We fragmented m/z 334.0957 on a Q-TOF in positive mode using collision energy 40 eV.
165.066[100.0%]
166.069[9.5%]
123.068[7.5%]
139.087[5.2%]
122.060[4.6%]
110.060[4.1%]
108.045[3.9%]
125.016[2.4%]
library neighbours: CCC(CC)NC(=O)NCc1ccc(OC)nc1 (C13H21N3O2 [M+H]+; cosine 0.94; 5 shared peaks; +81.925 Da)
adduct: [M+H]+
neutral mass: 333.0880
candidate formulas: C16H16ClN3O3 (+1.2 ppm), C8H14F3N5O6 (-3.6 ppm), C15H13F2N5S (+7.4 ppm); 74 CHNOPSFCl formulas within 10 ppm
formula: C16H16ClN3O3
smiles: COc1ccncc1CNC(=O)NC1COc2cccc(Cl)c21
